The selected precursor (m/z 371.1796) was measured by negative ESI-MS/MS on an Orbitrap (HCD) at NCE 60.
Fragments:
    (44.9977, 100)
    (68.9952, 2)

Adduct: [M+HCOO]-
Formula: C17H24F2N2O2
Name: N-[(1R)-1-(2,4-difluorophenyl)ethyl]-4-ethyl-4-(hydroxymethyl)piperidine-1-carboxamide
Smiles: C(=O)(NC(C)c1ccc(F)cc1F)N1CCC(CC)(CO)CC1
